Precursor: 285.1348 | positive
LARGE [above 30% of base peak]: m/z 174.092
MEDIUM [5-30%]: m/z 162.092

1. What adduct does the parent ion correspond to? [M+H]+
2. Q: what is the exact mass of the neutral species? 284.1273
3. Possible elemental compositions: C15H16N4O2 (+0.7 ppm), C12H25FO2S2 (-1.7 ppm), C14H20O6 (+5.4 ppm), C8H21N4O5P (+9.0 ppm), C13H15F3N4 (+9.3 ppm); 26 CHNOPSFCl formulas within 10 ppm
4. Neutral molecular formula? C15H16N4O2
5. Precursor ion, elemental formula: C15H17N4O2+
6. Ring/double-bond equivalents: 10
7. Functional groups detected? amide, lactam, benzene ring, pyrazole
8. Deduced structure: O=C(NCc1ccc(N2CCCC2=O)cc1)c1cc[nH]n1
9. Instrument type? Bruker timsTOF Pro 2
10. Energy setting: 20 eV
11. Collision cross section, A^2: 235.4
